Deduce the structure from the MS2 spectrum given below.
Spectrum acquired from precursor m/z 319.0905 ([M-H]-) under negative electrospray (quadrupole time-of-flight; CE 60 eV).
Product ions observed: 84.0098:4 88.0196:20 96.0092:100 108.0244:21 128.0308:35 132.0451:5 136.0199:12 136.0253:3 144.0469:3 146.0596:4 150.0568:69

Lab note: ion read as [M-H]-, so M = 319.0905 + 1.0073 = 320.0978 Da.
Neutral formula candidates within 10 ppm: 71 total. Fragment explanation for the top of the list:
C16H14F2N2O3 +1.6 ppm, 99%
C13H15F3N2O4 -1.9 ppm, 100%
C10H15F2N6O2P +4.9 ppm, 100%
C16H17FN2O2S -5.3 ppm, 100%
Although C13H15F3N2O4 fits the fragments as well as C16H14F2N2O3 does, the formula is C16H14F2N2O3 (+1.6 ppm, RDBE 10).
Identify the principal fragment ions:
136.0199 C7H3FNO-, loss of C9H10FNO2
128.0308 C6H4F2N-, loss of C10H9NO3
108.0244 C6H3FN-, loss of C10H10FNO3
96.0092 C4H2NO2-, loss of C12H11F2NO
88.0196 C6H2N-, loss of C10H11F2NO3
Cleavage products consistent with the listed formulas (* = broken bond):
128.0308 *Nc1cc(F)ccc1F
Record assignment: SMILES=O=C(CN1C(=O)C2CC=CCC2C1=O)Nc1cc(F)ccc1F; formula=C16H14F2N2O3
